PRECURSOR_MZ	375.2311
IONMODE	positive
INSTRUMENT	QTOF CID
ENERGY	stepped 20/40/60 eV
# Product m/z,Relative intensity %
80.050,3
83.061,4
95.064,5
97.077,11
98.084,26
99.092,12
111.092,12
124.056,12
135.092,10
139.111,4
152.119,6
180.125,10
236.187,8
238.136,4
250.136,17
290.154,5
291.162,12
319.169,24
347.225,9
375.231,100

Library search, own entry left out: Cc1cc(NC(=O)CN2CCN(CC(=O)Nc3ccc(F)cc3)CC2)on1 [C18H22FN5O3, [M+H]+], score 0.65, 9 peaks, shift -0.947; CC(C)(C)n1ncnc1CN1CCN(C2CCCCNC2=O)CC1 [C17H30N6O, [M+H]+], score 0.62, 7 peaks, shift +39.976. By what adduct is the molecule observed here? [M+H]+. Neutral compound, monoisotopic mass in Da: 374.2230. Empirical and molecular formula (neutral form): C19H27FN6O. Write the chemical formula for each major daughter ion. 319.169 C15H20FN6O+, 250.136 C13H17FN3O+, 180.125 C8H14N5+, 124.056 C7H7FN+, 111.092 C6H11N2+, 99.092 C5H11N2+, 98.084 C5H10N2+, 97.077 C5H9N2+. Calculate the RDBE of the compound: 9. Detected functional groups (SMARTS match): amide, tertiary amine, benzene ring, piperazine, aryl fluoride. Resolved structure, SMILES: c1c(CN2CCN(CC(=O)Nc3ccccc3F)CC2)nnn1C(C)(C)C.
